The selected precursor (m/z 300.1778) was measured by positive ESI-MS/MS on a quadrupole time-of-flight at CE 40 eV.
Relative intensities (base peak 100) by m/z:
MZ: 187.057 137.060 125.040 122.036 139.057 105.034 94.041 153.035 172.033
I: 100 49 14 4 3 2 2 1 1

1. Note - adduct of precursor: [M+H]+
2. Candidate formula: C16H23F2NO2
3. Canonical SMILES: COc1ccc(CNCC2CCCCC2)cc1OC(F)F
4. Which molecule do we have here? (cyclohexylmethyl)({[3-(difluoromethoxy)-4-methoxyphenyl]methyl})amine
